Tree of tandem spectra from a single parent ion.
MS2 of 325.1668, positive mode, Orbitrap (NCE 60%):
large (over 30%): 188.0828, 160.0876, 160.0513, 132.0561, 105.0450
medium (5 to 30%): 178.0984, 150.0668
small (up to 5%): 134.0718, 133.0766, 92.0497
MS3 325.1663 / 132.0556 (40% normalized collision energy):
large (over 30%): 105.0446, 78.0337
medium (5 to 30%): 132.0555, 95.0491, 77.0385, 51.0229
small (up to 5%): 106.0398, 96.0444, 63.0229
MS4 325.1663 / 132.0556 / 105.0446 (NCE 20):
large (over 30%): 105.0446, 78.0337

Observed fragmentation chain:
C18H21N4O2+, minus C11H15NO2 gives C7H6N3+, minus CHN gives C6H5N2+
ADDUCT	[M+H]+
FORMULA	C18H20N4O2
SMILES	CCOc1cccc(NC(=O)c2cc3cnn(CC)c3nc2C)c1
